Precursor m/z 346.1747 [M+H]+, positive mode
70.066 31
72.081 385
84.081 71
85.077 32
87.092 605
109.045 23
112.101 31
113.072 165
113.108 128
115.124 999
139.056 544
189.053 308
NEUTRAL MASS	345.1664
FORMULA	C16H22F3N3O2
FRAGMENTS	189.053 C9H8F3O+; 115.124 C6H15N2+; 113.108 C6H13N2+; 113.072 C5H9N2O+; 87.092 C4H11N2+; 85.077 C4H9N2+; 84.081 C5H10N+; 72.081 C4H10N+
NAME	4-methyl-N-[2,2,2-trifluoro-1-(4-methoxyphenyl)ethyl]-1,4-diazepane-1-carboxamide
SMILES	COc1ccc(C(NC(=O)N2CCCN(C)CC2)C(F)(F)F)cc1
INSTRUMENT	Bruker timsTOF Pro 2
COLLISION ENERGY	60 eV
CCS	180.0
